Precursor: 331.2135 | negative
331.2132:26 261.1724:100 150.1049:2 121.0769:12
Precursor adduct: [M-H]-. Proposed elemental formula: C18H28N4O2. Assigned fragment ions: 261.1724 C14H21N4O-; 121.0769 C7H9N2-. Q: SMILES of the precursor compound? CCCC(=O)N1CCCCC1C(=O)NCc1ccnc(N(C)C)c1. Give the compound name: 1-butanoyl-N-{[2-(dimethylamino)pyridin-4-yl]methyl}piperidine-2-carboxamide. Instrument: Bruker timsTOF Pro 2. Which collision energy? 20/40/60 eV combined. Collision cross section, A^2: 185.8.
